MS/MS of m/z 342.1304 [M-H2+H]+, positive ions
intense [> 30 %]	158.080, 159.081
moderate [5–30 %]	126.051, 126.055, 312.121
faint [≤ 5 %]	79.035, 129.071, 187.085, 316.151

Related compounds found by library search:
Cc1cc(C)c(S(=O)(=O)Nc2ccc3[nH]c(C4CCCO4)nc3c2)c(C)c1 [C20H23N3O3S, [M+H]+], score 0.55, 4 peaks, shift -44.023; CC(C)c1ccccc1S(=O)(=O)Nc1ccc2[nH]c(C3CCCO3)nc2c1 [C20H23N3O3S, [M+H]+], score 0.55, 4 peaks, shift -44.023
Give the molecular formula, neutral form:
C17H20F3NO3
MS2 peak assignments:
312.121 C16H17F3NO2+; 158.080 C5H11F3NO+; 126.055 C6H8NO2+
Suggested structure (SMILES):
COCC(C)(NC(=O)Cc1coc2cc(C)c(C)cc12)C(F)(F)F
Instrument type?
Bruker timsTOF Pro 2
Collision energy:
20 eV
Collision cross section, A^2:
176.0
